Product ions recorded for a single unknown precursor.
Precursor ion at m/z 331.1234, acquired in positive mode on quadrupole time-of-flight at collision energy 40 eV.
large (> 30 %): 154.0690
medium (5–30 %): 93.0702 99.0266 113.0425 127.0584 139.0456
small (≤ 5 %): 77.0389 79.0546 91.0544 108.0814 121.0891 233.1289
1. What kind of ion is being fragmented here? [M+H]+
2. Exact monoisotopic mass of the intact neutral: 330.1150
3. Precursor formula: C16H19N4O2S+
4. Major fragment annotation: 154.0690 C8H12NS+; 139.0456 C7H9NS+
5. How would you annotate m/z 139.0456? C7H9NS+
6. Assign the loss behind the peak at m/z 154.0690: C8H7N3O2
7. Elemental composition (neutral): C16H18N4O2S
8. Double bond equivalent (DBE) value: 10
9. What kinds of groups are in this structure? nitrile; thiazole; pyrimidine
10. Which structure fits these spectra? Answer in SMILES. CC(C)(C)c1csc(Cn2c(=O)c(C#N)cn(C3CC3)c2=O)n1
